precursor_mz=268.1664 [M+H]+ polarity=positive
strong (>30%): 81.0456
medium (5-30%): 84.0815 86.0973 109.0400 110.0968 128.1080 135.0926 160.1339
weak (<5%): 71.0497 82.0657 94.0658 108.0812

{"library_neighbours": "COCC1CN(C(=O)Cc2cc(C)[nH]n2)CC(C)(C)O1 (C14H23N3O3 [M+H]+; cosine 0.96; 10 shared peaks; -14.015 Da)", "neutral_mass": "267.1583", "formula": "C13H21N3O3", "groups": "amide; methoxy; morpholine; pyrazole", "smiles": "COCC1CN(C(=O)Cc2ccn[nH]2)CC(C)(C)O1", "instrument": "Bruker timsTOF Pro 2", "collision_energy": "40 eV"}
